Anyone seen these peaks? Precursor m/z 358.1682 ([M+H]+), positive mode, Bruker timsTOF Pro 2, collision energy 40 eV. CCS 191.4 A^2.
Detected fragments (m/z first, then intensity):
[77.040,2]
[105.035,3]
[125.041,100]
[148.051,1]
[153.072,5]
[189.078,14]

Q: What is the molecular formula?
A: C18H20FN5O2
Q: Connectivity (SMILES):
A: CCOc1ccc(CNC(=O)c2cn(C)nc2-c2cnn(C)c2)cc1F
Q: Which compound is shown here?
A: N-[(4-ethoxy-3-fluorophenyl)methyl]-1,1'-dimethyl-1H,1'H-[3,4'-bipyrazole]-4-carboxamide
